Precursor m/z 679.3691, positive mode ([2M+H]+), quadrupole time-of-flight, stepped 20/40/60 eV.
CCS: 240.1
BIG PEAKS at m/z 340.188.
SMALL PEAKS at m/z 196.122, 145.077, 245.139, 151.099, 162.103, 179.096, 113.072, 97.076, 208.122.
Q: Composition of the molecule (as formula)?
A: C17H21N7O
Q: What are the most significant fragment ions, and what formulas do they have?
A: 340.188 C17H22N7O+; 145.077 C9H9N2+
Q: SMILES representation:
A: Cc1nnc2n1CC(C(=O)NCCc1nc3ccccc3[nH]1)N(C)C2
